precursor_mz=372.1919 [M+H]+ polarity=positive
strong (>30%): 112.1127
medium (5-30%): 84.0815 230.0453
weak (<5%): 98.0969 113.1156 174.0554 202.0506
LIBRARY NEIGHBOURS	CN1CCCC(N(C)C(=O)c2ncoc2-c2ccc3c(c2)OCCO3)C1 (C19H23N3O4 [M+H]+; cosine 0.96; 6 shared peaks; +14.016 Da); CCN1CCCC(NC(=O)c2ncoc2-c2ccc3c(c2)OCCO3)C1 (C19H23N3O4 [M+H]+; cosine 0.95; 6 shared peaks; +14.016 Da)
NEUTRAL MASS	371.1845
CANDIDATE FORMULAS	C20H25N3O4 (+0.3 ppm), C10H23F2N9O4 (+1.4 ppm), C19H30ClNO4 (-4.6 ppm); 59 CHNOPSFCl formulas within 10 ppm
FORMULA	C20H25N3O4
SMILES	CCN1CCCC1CN(C)C(=O)c1ncoc1-c1ccc2c(c1)OCCO2
NAME	5-(2,3-dihydro-1,4-benzodioxin-6-yl)-N-[(1-ethylpyrrolidin-2-yl)methyl]-N-methyl-1,3-oxazole-4-carboxamide
INSTRUMENT	Bruker timsTOF Pro 2
COLLISION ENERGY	40 eV
CCS	186.3
